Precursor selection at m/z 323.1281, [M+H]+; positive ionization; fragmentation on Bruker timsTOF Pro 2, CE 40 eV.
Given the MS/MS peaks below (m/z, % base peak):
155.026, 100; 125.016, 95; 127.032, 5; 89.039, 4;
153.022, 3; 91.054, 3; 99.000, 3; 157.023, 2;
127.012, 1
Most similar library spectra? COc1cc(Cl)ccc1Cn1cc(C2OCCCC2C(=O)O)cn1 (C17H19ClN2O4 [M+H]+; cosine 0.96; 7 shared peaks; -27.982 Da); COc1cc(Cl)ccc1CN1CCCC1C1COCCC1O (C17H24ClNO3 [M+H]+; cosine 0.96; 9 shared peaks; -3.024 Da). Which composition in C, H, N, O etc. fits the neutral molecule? C15H19ClN4O2. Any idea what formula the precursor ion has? C15H20ClN4O2+. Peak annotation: 155.026 C8H8ClO+; 127.032 C7H8Cl+; 125.016 C7H6Cl+; 89.039 C7H5+. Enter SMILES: COc1cc(Cl)ccc1CN1CCC(O)(Cn2ccnn2)C1.
